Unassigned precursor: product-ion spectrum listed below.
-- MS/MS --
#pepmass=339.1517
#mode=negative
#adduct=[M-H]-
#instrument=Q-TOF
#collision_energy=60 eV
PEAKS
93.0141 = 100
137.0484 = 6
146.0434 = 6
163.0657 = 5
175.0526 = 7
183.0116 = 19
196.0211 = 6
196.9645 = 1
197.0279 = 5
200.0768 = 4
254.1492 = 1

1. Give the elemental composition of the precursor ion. C17H21F2N2O3-
2. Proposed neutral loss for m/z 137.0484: C10H14F2NO
3. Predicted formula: C17H22F2N2O3
4. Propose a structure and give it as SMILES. COCC(=O)NC(C(=O)NC1CC1c1c(F)cccc1F)C(C)C
